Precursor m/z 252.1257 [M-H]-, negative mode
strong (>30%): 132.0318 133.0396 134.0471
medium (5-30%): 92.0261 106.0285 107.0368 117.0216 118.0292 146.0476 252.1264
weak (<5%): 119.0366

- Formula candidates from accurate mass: C14H15N5 (+0.9 ppm), C11H24FNS2 (-1.8 ppm), C11H21F2NOS (+7.1 ppm), C8H17F2N5O2 (-8.1 ppm); 10 CHNOPSFCl formulas within 10 ppm
- Determine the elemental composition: C14H15N5
- Elemental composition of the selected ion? C14H14N5-
- Suggested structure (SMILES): c1ccc(CCCNc2ncnc3[nH]cnc23)cc1
- So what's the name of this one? N-(3-phenylpropyl)-9H-purin-6-amine
- Instrument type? Bruker timsTOF Pro 2
- Which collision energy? 40 eV
- CCS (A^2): 164.6
